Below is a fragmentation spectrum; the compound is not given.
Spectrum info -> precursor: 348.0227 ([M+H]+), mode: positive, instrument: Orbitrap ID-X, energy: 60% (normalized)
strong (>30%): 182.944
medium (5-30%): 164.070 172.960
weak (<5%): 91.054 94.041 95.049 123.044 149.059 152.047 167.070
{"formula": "C16H14BrNO3", "smiles": "Cc1cc(NC(=O)c2ccc(Br)cc2)cc2c1OCCO2", "name": "4-bromo-N-(8-methyl-2,3-dihydro-1,4-benzodioxin-6-yl)benzamide"}
